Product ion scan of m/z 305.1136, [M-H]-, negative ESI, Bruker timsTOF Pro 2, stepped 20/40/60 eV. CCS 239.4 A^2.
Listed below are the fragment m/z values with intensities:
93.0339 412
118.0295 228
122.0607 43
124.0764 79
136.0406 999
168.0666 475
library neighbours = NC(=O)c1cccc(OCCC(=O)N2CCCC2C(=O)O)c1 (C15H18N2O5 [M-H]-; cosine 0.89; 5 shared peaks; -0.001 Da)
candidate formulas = C15H18N2O5 (-2.3 ppm), C7H20ClFN6O4 (-3.2 ppm), C16H14N6O (-6.6 ppm); 41 CHNOPSFCl formulas within 10 ppm
formula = C15H18N2O5
precursor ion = C15H17N2O5-
fragments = 168.0666 C8H10NO3-; 136.0406 C7H6NO2-; 93.0339 C6H5O-
groups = carboxylic acid, amide, benzene ring, pyrrolidine
smiles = NC(=O)c1ccc(OCCC(=O)N2CCCC2C(=O)O)cc1
